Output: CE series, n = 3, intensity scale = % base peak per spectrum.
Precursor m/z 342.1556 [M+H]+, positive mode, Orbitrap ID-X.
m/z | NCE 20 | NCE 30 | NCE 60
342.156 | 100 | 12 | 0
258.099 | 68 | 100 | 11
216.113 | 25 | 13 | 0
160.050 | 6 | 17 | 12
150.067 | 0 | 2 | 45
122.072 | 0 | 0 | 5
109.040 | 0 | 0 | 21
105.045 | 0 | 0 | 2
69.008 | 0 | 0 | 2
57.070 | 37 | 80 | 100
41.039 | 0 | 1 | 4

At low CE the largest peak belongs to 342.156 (C17H20N5O3+); by high CE, 57.070 (C4H9+) is largest.
Q: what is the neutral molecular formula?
C17H19N5O3
Compound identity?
N-(3-(furan-2-yl)-1-(4-methyl-6-oxo-1,6-dihydropyrimidin-2-yl)-1H-pyrazol-5-yl)pivalamide
Any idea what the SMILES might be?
Cc1cc(=O)nc(-n2nc(-c3ccco3)cc2NC(=O)C(C)(C)C)[nH]1
